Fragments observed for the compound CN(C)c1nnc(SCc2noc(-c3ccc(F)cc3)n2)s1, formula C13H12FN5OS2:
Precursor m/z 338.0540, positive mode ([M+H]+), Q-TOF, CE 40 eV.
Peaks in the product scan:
88.022 = 1000, 123.025 = 747, 161.008 = 364, 122.041 = 260
162.016 = 254, 95.030 = 193, 131.982 = 122, 130.044 = 81
98.072 = 57, 72.999 = 48, 221.019 = 39, 95.061 = 33
Collision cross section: 172.6
